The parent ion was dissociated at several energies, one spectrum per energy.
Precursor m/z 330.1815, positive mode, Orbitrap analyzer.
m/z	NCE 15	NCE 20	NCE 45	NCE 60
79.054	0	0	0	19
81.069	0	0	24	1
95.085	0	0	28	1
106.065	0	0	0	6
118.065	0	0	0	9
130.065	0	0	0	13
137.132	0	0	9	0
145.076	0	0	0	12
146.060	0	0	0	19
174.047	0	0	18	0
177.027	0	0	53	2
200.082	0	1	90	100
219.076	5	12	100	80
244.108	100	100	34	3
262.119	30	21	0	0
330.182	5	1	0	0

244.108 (C13H14N3O2+) dominates at low energy and 200.082 (C11H10N3O+) at high energy.
{"adduct": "[M+H]+", "fragments": "262.119 C13H16N3O3+; 244.108 C13H14N3O2+; 219.076 C11H11N2O3+; 200.082 C11H10N3O+; 145.076 C9H9N2+; 95.085 C7H11+; 81.069 C6H9+; 79.054 C6H7+", "formula": "C18H23N3O3", "smiles": "CCC1(C)COCCN1C(=O)c1cc(=O)n(-c2ccc(C)cc2)[nH]1"}
